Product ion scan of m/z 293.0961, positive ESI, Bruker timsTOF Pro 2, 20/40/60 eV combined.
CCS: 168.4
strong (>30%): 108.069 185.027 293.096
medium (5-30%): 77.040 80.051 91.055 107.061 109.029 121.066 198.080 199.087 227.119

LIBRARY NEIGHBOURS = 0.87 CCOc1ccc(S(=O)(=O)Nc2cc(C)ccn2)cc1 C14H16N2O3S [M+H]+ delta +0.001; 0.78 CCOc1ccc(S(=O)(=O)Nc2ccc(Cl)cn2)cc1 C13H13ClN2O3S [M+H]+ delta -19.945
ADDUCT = [M+H]+
NEUTRAL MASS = 292.0882
FORMULA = C14H16N2O3S
PRECURSOR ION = C14H17N2O3S+
FRAGMENTS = 185.027 C8H9O3S+; 121.066 C8H9O+; 108.069 C6H8N2+
SMILES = CCOc1ccc(S(=O)(=O)Nc2ncccc2C)cc1
